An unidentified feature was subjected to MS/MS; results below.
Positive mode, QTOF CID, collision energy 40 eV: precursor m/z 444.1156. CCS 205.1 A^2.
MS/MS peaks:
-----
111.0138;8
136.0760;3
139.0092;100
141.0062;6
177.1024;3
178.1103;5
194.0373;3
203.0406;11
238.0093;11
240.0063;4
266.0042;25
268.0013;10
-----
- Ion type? [M+H]+
- Which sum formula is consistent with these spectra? C22H22ClN3O3S
- Assigned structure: Cc1nc(COc2ccc(Cl)cc2)sc1C(=O)N1CCN(c2ccc(O)cc2)CC1
- Common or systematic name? 4-(4-{2-[(4-chlorophenoxy)methyl]-4-methyl-1,3-thiazole-5-carbonyl}piperazin-1-yl)phenol
